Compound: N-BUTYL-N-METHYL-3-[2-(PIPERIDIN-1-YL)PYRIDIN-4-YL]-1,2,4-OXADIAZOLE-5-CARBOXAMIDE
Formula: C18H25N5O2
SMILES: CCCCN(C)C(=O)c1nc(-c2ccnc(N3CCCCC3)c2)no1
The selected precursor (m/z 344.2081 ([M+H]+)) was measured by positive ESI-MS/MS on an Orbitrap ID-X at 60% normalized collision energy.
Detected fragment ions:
188.1186,100% 132.0559,49% 186.1032,25% 69.0699,10% 204.1139,5% 120.0558,5% 158.0716,3%
